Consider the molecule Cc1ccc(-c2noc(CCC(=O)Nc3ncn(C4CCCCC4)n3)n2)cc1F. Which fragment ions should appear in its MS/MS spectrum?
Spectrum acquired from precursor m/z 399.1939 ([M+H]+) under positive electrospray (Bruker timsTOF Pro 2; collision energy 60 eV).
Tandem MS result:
Less abundant [5-30%] | 111.031, 97.051, 160.057, 188.052, 163.070
Abundant [above 30% of base peak] | 121.052, 85.051, 151.068, 139.063, 162.072, 109.046, 205.078
Ion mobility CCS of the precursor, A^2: 195.8
